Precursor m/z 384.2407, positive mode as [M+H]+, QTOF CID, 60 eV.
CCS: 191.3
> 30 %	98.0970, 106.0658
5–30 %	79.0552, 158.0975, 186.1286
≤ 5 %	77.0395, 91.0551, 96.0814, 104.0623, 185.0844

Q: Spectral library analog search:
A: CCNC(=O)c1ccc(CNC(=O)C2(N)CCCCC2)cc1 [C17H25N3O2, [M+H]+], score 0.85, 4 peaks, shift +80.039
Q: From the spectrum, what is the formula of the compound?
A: C21H29N5O2
Q: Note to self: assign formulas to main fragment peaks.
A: 186.1286 C13H16N+; 158.0975 C11H12N+; 106.0658 C7H8N+; 98.0970 C6H12N+; 79.0552 C6H7+
Q: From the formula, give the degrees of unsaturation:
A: 10
Q: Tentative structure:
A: CC(C)CC(=O)NC(C(=O)N1CCC(Cn2ccnn2)CC1)c1ccccc1
